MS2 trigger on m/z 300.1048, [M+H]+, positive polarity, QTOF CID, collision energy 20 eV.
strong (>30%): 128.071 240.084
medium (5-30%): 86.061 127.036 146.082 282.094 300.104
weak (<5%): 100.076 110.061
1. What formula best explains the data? C14H15F2NO4
2. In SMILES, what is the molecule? O=C(O)CC1CN(C(=O)Cc2cc(F)ccc2F)CCO1
